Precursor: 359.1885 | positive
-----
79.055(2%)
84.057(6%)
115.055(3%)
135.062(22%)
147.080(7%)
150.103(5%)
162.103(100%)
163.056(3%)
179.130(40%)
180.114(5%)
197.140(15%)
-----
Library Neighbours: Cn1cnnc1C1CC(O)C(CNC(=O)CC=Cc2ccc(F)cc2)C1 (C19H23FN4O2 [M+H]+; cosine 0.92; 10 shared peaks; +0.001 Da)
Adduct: [M+H]+
Formula: C19H23FN4O2
Precursor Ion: C19H24FN4O2+
Name: 4-(2-fluorophenyl)-N-{[(1R,2R,4S)-2-hydroxy-4-(4-methyl-4H-1,2,4-triazol-3-yl)cyclopentyl]methyl}but-3-enamide
Smiles: Cn1cnnc1C1CC(O)C(CNC(=O)CC=Cc2ccccc2F)C1
Instrument: Bruker timsTOF Pro 2
Collision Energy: 40 eV
Ccs: 189.3
